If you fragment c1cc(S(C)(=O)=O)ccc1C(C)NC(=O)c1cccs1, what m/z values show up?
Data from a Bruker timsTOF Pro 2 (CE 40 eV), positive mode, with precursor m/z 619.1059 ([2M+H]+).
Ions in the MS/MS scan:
STRONG [above 30% of base peak]: m/z 128.017 [C5H6NOS+]; 183.048 [C9H11O2S+]; 310.057 [C14H16NO3S2+]
MEDIUM [5-30%]: m/z 110.990 [C5H3OS+]
WEAK [below 5%]: m/z 121.064
CCS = 221.7
